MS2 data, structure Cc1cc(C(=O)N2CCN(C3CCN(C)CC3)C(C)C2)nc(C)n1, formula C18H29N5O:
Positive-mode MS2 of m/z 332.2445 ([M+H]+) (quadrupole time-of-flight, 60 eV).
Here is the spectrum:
70.0652 48 C4H8N+
82.0650 3 C5H8N+
83.0735 7 C5H9N+
96.0809 12 C6H10N+
98.0968 100 C6H12N+
107.0610 6 C6H7N2+
CCS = 175.3
